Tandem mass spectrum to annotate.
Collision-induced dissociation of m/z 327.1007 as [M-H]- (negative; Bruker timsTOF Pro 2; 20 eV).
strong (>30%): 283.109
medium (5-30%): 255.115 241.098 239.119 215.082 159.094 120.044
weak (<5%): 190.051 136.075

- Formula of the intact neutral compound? C17H16N2O5
- Give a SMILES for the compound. CC1CC(NC(=O)c2ccc(C(=O)O)o2)C(=O)N1c1ccccc1
